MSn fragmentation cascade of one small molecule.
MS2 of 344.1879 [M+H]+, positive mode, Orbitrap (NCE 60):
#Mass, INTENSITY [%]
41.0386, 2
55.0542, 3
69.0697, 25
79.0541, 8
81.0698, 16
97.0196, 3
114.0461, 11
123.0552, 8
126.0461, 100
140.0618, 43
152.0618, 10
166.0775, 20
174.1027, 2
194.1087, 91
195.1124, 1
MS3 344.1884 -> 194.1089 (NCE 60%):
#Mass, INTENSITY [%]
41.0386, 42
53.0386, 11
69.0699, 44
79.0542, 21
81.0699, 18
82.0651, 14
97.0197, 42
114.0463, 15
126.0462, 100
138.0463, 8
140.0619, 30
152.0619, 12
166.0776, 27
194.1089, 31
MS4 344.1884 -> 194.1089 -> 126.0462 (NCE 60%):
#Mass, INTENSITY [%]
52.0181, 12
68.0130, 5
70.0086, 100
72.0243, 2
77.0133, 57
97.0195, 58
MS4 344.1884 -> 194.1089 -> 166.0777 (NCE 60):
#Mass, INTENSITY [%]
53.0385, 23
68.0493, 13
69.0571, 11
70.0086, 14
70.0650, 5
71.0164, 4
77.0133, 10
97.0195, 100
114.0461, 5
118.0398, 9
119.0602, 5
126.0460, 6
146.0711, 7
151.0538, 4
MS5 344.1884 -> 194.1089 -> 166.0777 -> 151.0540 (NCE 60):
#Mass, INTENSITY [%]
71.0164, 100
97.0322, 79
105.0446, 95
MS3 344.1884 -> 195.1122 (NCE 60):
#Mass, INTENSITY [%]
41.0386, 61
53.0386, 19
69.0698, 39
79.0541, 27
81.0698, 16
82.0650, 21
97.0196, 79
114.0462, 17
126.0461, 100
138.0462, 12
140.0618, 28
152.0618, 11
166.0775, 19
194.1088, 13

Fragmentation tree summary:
C18H23FN5O+ -(C8H10N2O)-> C10H13FN3+ -(C5H8)-> C5H5FN3+
C18H23FN5O+ -(C8H10N2O)-> C10H13FN3+ -(C2H4)-> C8H9FN3+ -(CH3)-> C7H6FN3+
FORMULA	C18H22FN5O
SMILES	Fc1cncnc1N1CCC(COc2cc(C3CCC3)ncn2)CC1
